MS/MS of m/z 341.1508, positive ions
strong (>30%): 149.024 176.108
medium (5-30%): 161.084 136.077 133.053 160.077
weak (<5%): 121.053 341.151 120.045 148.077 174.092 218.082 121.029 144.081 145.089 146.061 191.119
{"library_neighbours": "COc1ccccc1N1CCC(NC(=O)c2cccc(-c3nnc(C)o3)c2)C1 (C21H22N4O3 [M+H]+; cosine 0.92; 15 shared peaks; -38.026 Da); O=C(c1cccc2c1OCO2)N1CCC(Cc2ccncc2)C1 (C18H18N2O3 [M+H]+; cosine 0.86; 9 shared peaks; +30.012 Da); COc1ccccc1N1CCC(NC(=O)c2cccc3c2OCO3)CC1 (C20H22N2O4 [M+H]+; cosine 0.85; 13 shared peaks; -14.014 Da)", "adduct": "[M+H]+", "formula": "C19H20N2O4", "fragments": "176.108 C11H14NO+, 161.084 C10H11NO+, 149.024 C8H5O3+", "smiles": "COc1ccccc1N1CCC(NC(=O)c2cccc3c2OCO3)C1", "name": "N-[1-(2-methoxyphenyl)pyrrolidin-3-yl]-1,3-dioxaindane-4-carboxamide", "instrument": "Bruker timsTOF Pro 2", "collision_energy": "40 eV", "ccs": "180.9"}
